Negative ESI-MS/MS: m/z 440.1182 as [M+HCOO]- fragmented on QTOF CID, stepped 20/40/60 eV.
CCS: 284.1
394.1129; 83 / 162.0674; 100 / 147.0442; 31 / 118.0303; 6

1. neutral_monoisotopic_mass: 395.1205
2. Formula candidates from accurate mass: C17H16F3N5O3 (-1.3 ppm), C16H20F3NO7 (+2.1 ppm), C12H25ClF2N3O5P (+2.9 ppm), C11H21ClF3N5O5 (+4.2 ppm), C11H27ClN3O8P (-6.2 ppm); 144 CHNOPSFCl formulas within 10 ppm
3. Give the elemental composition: C17H16F3N5O3
4. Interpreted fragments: 394.1129 C17H15F3N5O3-, 162.0674 C8H8N3O-, 118.0303 C7H4NO-
5. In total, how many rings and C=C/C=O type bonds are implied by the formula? 11
6. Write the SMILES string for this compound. Cn1nc(-c2ccco2)cc1NC(=O)NCc1ccc(OCC(F)(F)F)nc1
